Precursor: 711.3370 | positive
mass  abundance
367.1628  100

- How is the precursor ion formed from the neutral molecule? [2M+Na]+
- Mass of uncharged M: 344.1736
- MolecularFormula: C19H24N2O4
- MS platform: Bruker timsTOF Pro 2
- Energy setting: 40 eV
- Collision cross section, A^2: 271.2
